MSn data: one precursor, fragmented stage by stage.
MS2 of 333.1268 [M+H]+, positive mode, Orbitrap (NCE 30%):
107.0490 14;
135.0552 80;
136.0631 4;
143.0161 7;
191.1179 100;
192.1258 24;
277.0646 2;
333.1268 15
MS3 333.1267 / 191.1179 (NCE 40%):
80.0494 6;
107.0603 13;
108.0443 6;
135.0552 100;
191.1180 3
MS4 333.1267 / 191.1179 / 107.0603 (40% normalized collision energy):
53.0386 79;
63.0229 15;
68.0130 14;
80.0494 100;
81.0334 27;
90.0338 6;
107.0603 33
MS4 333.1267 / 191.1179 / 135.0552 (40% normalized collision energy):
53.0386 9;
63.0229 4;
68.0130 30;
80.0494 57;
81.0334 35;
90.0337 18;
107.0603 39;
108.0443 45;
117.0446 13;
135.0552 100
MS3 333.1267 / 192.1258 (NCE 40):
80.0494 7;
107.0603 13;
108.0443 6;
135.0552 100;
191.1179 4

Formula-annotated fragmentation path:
C17H21N2O3S+, minus C6H6O2S gives C11H15N2O+, minus C5H8O gives C6H7N2+
C17H21N2O3S+, minus C6H6O2S gives C11H15N2O+, minus C4H8 gives C7H7N2O+
C17H21N2O3S+, minus C6H5O2S gives C11H16N2O+
- Determine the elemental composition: C17H20N2O3S
- Name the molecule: N'-(4-butoxybenzylidene)benzenesulfonohydrazide
- What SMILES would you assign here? S(=O)(=O)(NN=Cc1ccc(OCCCC)cc1)c1ccccc1
